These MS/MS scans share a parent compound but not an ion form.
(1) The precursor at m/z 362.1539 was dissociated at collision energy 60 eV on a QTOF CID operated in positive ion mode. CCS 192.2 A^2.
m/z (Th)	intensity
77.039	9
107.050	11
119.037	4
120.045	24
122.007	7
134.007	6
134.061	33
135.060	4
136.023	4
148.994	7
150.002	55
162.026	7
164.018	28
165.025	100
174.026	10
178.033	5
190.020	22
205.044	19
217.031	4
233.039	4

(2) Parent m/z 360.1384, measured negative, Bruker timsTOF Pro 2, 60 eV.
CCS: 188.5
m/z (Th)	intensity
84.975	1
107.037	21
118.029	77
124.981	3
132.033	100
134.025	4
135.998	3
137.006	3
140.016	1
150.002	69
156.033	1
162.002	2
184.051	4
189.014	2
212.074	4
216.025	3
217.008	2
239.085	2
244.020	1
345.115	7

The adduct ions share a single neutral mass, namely 361.1466 from 362.1539 as [M+H]+, 361.1457 from 360.1384 as [M-H]-.
Formula	C18H23N3O3S
Fragments	from the [M-H]- precursor, 345.115 C17H19N3O3S-; 150.002 C7H4NOS-; 107.037 C6H5NO-
Smiles	COc1ccc(Nc2nc(C(=O)N3CC(C)OCC3(C)C)cs2)cc1
